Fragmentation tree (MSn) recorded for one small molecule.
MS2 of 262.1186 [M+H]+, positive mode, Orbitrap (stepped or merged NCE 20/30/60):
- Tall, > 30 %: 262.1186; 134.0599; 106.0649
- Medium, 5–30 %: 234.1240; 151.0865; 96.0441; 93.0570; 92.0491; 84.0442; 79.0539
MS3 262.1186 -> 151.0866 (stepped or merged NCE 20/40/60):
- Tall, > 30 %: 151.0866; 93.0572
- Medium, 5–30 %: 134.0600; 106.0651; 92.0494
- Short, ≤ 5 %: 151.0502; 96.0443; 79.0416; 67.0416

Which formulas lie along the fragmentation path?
C13H16N3O3+ -(C5H5NO2)-> C8H11N2O+
Determine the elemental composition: C13H15N3O3. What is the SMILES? O=C1CCC(NC(=O)CCc2cccnc2)C(=O)N1.
